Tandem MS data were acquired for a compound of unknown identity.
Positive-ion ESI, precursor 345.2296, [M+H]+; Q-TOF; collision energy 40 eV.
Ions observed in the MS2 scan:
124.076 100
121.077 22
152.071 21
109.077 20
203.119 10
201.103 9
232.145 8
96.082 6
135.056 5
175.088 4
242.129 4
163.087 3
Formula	C19H28N4O2
Groups	amide; tertiary amine; pyridine; piperidine
Smiles	Cc1cccc(NC(=O)C2CCCN(CC(=O)NC3CCCC3)C2)n1
